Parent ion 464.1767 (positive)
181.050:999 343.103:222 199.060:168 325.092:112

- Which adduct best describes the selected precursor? [M+NH4]+
- If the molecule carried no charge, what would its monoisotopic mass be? 446.1424
- Which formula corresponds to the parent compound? C19H26O12
- Chemotaxonomic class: Phenylpropanoids and polyketides > Tannins > Hydrolyzable tannins
- Assigned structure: COc1cc(C(=O)OCC2OC(OC(C)(C)C(=O)O)C(O)C(O)C2O)cc(OC)c1O
- Instrument: Orbitrap ID-X
- Collision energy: NCE 20%
